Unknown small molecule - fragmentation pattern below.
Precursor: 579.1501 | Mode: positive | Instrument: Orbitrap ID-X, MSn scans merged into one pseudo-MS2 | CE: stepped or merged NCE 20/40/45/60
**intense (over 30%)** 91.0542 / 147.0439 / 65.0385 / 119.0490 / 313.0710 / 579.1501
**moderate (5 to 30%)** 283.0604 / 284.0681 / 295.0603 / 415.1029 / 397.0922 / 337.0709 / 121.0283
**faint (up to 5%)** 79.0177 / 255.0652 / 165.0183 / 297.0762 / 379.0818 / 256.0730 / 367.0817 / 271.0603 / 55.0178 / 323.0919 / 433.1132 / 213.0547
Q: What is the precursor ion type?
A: [M+H]+
Q: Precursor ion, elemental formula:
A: C30H27O12+
Q: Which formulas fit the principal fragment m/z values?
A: 313.0710 C17H13O6+; 295.0603 C17H11O5+; 284.0681 C16H12O5+; 283.0604 C16H11O5+; 147.0439 C9H7O2+; 119.0490 C8H7O+; 91.0542 C7H7+; 65.0385 C5H5+
Q: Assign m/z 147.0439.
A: C9H7O2+
Q: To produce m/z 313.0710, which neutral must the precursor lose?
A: C13H14O6
Q: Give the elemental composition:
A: C30H26O12
Q: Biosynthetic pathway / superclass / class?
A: Shikimates and Phenylpropanoids / Flavonoids / Flavones
Q: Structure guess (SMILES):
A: O=C(C=Cc1ccc(O)cc1)OC1C(c2c(O)cc(O)c3c(=O)cc(-c4ccc(O)cc4)oc23)OC(CO)C(O)C1O
Q: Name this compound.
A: Vitexin 2''-O-p-coumarate
